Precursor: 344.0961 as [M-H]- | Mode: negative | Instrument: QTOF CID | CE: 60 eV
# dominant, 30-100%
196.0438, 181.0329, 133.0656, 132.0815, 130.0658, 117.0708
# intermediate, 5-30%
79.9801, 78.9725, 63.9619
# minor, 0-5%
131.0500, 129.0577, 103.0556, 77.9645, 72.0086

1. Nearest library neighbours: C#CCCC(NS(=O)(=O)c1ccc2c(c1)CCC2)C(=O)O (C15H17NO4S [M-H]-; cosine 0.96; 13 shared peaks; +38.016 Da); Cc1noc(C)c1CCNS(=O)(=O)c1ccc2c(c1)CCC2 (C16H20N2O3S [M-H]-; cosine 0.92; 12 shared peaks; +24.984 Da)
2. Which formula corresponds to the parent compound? C18H19NO4S
3. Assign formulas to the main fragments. 196.0438 C9H10NO2S-; 181.0329 C9H9O2S-; 133.0656 C9H9O-; 132.0815 C9H10N-; 130.0658 C9H8N-; 117.0708 C9H9-; 78.9725 HNO2S-; 63.9619 O2S-
4. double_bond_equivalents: 10
5. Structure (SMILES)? O=C(O)C(Cc1ccccc1)NS(=O)(=O)c1ccc2c(c1)CCC2
